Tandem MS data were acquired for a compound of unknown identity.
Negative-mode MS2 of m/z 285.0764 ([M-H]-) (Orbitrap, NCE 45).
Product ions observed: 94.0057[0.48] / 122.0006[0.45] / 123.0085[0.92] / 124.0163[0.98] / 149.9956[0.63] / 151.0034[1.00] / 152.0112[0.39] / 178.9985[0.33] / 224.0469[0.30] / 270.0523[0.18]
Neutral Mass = 286.0841
Precursor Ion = C16H13O5-
Fragments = 151.0034 C7H3O4-, 124.0163 C6H4O3-, 123.0085 C6H3O3-
Formula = C16H14O5
Rdbe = 10
Class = Flavonoids / O-methylated flavonoids
Np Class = Shikimates and Phenylpropanoids / Flavonoids / Dihydroflavonols
Groups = ketone; phenol; alcohol; methoxy; benzene ring
Name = 7-Hydroxy-6-methoxydihydroflavonol
Smiles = COc1cc2c(cc1O)OC(c1ccccc1)C(O)C2=O
